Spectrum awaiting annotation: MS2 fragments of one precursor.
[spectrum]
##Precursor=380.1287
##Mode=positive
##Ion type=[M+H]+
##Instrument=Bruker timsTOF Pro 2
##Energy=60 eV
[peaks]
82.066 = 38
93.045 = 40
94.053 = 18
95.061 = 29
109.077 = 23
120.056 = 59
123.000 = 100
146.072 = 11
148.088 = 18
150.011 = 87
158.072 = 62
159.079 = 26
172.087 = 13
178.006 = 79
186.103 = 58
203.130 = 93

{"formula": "C20H18ClN5O", "smiles": "O=C(c1cc2cc(Cl)ccc2[nH]1)N1CCC(c2nnc3ccccn23)CC1"}
